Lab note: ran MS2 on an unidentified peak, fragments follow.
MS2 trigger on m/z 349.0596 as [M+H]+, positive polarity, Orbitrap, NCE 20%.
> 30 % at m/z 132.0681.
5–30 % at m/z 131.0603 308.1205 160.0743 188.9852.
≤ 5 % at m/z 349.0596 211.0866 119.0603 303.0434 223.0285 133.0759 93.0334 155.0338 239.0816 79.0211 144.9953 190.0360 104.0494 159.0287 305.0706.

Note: [M+H]+ assumed; M = 349.0596 - 1.0073 = 348.0523 Da.
Formula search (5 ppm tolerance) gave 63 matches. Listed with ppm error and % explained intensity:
C16H9N6O2P -0.4 ppm, 89%
C12H14F2N4O2S2 -0.9 ppm, 90%
C14H12N4O5S -1.5 ppm, 92%
Result: C14H12N4O5S explains the most MS/MS signal at -1.5 ppm, RDBE 11.
MS2 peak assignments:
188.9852 C6H5O5S+, loss of C8H8N4
160.0743 C8H8N4+, loss of C6H5O5S
ID: Cc1oc(C(=O)O)cc1S(=O)(=O)Nc1ccccc1-n1ccnn1  FORMULA: C14H12N4O5S
